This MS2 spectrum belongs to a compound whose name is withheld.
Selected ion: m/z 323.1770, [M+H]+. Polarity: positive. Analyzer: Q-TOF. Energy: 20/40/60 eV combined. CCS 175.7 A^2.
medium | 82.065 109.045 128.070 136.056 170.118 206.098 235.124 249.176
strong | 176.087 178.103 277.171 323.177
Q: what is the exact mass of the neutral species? 322.1693
Which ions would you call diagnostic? 109.045 = fluorobenzyl
Suggest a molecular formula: C17H23FN2O3
Unsaturation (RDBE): 7
Compound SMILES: CCCN(CC(=O)O)C1CCCN(c2ccc(F)cc2C)C1=O
